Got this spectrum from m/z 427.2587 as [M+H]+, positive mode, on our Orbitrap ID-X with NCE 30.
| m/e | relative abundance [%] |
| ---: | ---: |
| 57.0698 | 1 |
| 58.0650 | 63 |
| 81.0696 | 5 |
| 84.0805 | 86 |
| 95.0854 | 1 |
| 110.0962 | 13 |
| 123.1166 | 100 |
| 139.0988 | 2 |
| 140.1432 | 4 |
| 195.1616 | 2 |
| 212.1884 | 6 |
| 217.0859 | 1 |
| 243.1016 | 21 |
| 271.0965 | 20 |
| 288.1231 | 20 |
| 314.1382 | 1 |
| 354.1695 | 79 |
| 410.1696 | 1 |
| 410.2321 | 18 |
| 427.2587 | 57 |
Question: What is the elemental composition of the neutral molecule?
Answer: C25H34N2O4
Question: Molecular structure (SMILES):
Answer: Cc1cc(OC(C)C(=O)NC2CC(C)(C)NC(C)(C)C2)c2c3c(c(=O)oc2c1)CCC3
